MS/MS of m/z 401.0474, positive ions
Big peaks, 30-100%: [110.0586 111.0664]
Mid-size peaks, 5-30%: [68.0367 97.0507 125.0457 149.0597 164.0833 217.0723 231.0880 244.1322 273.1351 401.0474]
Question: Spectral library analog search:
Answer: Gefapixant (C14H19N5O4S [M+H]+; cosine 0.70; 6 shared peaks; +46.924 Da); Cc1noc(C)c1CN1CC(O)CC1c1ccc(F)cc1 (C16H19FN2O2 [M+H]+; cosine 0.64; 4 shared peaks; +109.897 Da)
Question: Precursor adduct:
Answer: [M+H]+
Question: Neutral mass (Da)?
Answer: 400.0396
Question: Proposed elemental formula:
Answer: C14H17IN4O2
Question: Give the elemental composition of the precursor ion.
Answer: C14H18IN4O2+
Question: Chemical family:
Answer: Organooxygen compounds / Ethers
Question: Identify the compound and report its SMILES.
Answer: COc1cc(C(C)C)c(Oc2cnc(N)nc2N)cc1I
Question: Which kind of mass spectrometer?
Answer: Orbitrap ID-X
Question: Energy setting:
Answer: NCE 20/45/60 merged
